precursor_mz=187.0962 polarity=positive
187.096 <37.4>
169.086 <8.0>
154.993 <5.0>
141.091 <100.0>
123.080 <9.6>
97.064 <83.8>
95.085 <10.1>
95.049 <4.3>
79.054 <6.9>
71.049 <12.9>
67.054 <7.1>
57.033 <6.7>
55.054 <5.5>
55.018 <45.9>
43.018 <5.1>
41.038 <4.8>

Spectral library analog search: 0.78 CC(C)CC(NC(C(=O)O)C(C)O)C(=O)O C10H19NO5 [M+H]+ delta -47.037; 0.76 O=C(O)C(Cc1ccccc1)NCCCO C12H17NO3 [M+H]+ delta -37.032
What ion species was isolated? [M+H]+
exact_mass_neutral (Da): 186.0892
Candidate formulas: C9H14O4 (-1.5 ppm)
Which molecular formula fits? C9H14O4
Precursor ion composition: C9H15O4+
Which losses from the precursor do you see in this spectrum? H2O (water) to 169.086, CH2O2 (formic acid (or H2O + CO)) to 141.091
SMILES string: O=C(O)C1CCC(C2CCCO2)O1
Instrument: Orbitrap ID-X
Energy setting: NCE 15/20/60 merged
